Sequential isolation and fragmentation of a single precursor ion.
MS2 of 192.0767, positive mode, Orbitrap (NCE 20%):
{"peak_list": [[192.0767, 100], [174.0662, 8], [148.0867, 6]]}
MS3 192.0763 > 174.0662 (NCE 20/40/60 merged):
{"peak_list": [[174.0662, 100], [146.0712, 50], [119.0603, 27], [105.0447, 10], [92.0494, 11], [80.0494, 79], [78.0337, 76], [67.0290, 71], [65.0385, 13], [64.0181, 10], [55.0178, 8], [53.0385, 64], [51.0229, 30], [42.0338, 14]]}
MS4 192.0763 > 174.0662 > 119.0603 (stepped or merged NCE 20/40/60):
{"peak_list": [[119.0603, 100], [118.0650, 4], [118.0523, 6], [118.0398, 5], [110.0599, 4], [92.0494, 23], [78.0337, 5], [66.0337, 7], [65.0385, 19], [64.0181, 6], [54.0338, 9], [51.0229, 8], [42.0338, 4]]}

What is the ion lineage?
C9H10N3O2+ -(H2O)-> C9H8N3O+ -(C2HNO)-> C7H7N2+
1. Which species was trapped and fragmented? [M+H]+
2. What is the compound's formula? C9H9N3O2
3. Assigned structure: Cc1cc(C)n2nc(C(=O)O)cc2n1
